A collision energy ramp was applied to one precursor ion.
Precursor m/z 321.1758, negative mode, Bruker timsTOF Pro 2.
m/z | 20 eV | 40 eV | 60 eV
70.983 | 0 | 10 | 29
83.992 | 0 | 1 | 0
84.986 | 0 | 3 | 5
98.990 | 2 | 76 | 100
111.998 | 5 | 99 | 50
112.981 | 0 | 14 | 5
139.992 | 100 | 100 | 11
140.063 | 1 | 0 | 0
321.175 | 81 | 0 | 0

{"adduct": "[M-H]-", "fragments": "139.992 C4H2N3OS-, 111.998 C3H2N3S-", "formula": "C16H26N4OS", "smiles": "C(Sc1nnc[nH]1)C(=O)N(C1CCCCC1)C1CCCCC1", "name": "N,N-dicyclohexyl-2-(4H-1,2,4-triazol-3-ylsulfanyl)acetamide"}
